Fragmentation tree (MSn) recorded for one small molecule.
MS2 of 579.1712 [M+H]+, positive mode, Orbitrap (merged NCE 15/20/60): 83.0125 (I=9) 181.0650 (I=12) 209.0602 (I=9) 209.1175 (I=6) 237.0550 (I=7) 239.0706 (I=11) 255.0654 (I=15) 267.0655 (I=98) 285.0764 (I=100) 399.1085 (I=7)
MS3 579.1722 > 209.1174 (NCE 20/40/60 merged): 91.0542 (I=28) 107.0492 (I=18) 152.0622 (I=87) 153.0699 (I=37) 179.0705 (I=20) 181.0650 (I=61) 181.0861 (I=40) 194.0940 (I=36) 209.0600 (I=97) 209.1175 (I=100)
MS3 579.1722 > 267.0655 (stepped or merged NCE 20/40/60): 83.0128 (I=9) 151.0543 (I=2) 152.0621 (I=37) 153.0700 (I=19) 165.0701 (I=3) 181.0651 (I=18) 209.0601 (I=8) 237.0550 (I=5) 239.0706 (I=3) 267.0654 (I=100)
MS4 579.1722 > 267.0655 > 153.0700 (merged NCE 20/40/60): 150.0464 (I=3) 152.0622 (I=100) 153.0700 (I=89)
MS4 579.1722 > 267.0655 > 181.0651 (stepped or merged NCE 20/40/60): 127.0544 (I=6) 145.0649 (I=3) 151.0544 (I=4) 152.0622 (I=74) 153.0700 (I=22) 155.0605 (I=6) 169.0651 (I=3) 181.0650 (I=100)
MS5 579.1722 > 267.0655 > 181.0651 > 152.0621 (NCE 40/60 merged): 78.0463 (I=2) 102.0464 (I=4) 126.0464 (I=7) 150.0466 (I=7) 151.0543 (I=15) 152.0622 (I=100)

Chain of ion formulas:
C27H31O14+ -(C11H20O10)-> C16H11O4+
formula: C27H30O14
name: damnacanthol-3-O-beta-primeveroside
smiles: COc1c(CO)c(OC2OC(COC3OCC(O)C(O)C3O)C(O)C(O)C2O)cc2c1C(=O)c1ccccc1C2=O
